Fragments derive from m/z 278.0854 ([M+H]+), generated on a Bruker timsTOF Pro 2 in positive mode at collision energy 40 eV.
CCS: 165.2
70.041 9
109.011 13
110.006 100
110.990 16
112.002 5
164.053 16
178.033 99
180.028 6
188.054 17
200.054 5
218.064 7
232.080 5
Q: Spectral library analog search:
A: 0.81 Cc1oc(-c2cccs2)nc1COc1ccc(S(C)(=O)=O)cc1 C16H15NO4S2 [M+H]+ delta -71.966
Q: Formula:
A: C14H15NO3S
Q: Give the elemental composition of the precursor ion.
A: C14H16NO3S+
Q: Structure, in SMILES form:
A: C=C(C)COC(=O)Cc1nc(-c2cccs2)oc1C
